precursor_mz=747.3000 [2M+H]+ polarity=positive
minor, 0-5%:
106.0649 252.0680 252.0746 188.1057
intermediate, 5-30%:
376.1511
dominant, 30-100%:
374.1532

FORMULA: C19H23N3O3S
SMILES: Cc1ccc(CNS(=O)(=O)C2CCCN(C(=O)c3ccccc3)C2)cn1
INSTRUMENT: Bruker timsTOF Pro 2
COLLISION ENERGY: 40 eV
CCS: 252.8
